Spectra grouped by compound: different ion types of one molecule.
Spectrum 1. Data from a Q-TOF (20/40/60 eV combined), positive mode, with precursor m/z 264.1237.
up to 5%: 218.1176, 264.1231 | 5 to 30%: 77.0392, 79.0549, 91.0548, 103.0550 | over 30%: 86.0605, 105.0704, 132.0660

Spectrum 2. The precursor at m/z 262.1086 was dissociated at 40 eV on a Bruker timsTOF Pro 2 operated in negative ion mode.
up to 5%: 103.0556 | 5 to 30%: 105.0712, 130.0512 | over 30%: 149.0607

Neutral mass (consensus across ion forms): 263.1164 from 264.1237 as [M+H]+; 263.1159 from 262.1086 as [M-H]-
FORMULA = C14H17NO4
FRAGMENTS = from the [M-H]- precursor, 130.0512 C5H8NO3-; 105.0712 C8H9-; 103.0556 C8H7-
NAME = 4-(3-phenylpropanoyl)morpholine-3-carboxylic acid
SMILES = O=C(O)C1COCCN1C(=O)CCc1ccccc1
